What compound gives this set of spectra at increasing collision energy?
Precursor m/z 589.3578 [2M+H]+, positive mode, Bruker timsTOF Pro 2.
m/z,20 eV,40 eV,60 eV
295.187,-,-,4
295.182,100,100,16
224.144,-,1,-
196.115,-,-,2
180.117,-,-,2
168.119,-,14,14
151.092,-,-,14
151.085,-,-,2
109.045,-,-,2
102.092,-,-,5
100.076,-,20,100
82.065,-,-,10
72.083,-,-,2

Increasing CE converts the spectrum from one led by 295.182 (C16H24FN2O2+) to one led by 100.076 (C5H10NO+).
Formula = C16H23FN2O2
Name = (2R,3S)-N-[2-(2-fluorophenyl)-2-methylpropyl]-2-methylmorpholine-3-carboxamide
Smiles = CC1OCCNC1C(=O)NCC(C)(C)c1ccccc1F
